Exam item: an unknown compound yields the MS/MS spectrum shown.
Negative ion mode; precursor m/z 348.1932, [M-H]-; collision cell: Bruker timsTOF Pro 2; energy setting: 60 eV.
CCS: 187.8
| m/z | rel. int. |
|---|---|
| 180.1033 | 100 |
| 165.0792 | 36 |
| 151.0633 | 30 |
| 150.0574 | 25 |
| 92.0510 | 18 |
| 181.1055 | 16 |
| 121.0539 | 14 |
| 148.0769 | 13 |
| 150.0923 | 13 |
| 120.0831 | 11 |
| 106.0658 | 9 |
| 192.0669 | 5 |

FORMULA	C18H27N3O4
SMILES	CCCc1c(C(=O)N2CCCN(C(C)=O)CC2)[nH]c(C)c1C(=O)OC
